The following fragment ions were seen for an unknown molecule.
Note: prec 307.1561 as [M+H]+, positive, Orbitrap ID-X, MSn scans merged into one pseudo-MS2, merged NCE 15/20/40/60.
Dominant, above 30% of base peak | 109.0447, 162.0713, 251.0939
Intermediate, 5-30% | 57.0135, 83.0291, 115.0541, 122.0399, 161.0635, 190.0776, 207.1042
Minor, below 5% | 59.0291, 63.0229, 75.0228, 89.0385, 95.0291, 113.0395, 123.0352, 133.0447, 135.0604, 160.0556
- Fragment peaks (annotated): 251.0939 C11H12FN4O2+; 207.1042 C10H12FN4+; 190.0776 C10H9FN3+; 109.0447 C7H6F+; 75.0228 C6H3+
- Identify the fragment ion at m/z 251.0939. C11H12FN4O2+
- Which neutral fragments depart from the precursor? C4H8 (butene) to 251.0939; C5H8O2 (a Boc group, as isobutene + CO2) to 207.1042
- Any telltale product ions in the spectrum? 109.0447 = fluorobenzyl
- Predicted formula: C15H19FN4O2
- Detected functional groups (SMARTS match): carbamate, benzene ring, aryl fluoride
- Output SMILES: CC(C)(C)OC(=O)NCc1cn(Cc2ccccc2F)nn1
